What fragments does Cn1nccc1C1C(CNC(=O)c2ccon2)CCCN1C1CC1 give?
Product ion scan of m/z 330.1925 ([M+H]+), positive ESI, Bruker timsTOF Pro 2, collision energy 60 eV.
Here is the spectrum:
peaks <- data.frame(mz = c(77.0394, 80.0508, 91.0553, 95.0612, 96.0089, 106.0662, 108.0814, 109.0766, 118.0534, 119.0599, 120.0818, 121.0770, 122.0975, 131.0611, 133.0770, 136.1124, 146.0841, 147.0927, 149.1081, 161.1082),
  rel_int = c(18, 11, 19, 100, 70, 23, 14, 17, 14, 11, 12, 12, 11, 30, 45, 13, 25, 39, 18, 15))
Ion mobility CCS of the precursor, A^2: 177.9
